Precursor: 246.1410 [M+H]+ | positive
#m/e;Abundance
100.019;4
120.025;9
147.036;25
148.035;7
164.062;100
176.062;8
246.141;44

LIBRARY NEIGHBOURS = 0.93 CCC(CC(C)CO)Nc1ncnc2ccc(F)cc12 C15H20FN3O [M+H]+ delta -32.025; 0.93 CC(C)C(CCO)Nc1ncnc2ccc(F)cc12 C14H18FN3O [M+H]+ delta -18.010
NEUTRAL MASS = 245.1328
CANDIDATE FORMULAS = C11H17F2N3O (-1.0 ppm), C14H16FN3 (+3.7 ppm), C13H21ClFN (-3.8 ppm), C8H18F3N3O2 (-5.7 ppm)
FORMULA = C14H16FN3
FRAGMENTS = 176.062 C9H7FN3+; 164.062 C8H7FN3+; 147.036 C8H4FN2+
GROUPS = benzene ring, pyrimidine, aryl fluoride
SMILES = CCC(Nc1ncnc2ccc(F)cc12)C1CC1
INSTRUMENT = Bruker timsTOF Pro 2
COLLISION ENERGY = 20/40/60 eV combined
